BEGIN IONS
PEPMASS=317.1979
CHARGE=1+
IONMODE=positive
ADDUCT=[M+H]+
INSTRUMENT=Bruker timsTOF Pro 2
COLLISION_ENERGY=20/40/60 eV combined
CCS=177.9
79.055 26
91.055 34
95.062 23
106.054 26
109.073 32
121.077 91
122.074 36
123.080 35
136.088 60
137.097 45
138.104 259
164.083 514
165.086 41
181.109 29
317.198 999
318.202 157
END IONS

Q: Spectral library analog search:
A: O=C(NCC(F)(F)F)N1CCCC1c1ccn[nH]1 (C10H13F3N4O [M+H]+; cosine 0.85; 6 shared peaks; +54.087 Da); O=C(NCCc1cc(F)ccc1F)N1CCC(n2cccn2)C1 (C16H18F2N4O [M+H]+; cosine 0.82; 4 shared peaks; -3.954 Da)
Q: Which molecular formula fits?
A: C17H24N4O2
Q: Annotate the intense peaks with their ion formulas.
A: 164.083 C8H10N3O+; 138.104 C7H12N3+; 137.097 C9H13O+; 136.088 C7H10N3+; 121.077 C7H9N2+
Q: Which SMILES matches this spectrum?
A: CN(C)c1ccc(NC(=O)NC2C3CCOC3C23CCC3)nc1
